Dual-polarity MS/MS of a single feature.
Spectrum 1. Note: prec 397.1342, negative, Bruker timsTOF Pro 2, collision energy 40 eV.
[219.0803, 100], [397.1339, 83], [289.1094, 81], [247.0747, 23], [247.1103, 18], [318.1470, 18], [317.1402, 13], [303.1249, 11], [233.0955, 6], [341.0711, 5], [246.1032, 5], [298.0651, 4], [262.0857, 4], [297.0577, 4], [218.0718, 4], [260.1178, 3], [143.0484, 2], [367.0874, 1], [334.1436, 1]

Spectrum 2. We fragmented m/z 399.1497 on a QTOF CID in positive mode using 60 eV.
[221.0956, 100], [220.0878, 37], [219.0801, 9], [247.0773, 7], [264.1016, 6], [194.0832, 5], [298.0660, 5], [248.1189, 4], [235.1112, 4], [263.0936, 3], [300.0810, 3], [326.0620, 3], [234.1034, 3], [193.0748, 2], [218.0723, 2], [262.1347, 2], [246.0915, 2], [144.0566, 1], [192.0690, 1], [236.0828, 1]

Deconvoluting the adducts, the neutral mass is 398.1415 from 397.1342 as [M-H]-, 398.1424 from 399.1497 as [M+H]+.
Elemental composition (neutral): C20H22N4O3S. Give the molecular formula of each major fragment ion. from the [M+H]+ precursor, 300.0810 C15H14N3O2S+; 298.0660 C15H12N3O2S+; 263.0936 C15H11N4O+; 220.0878 C14H10N3+. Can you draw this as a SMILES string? CCC(C)NC(=O)c1ccc(Nc2ncnc3ccc(S(C)(=O)=O)cc23)cc1. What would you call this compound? N-(butan-2-yl)-4-[(6-methanesulfonylquinazolin-4-yl)amino]benzamide.
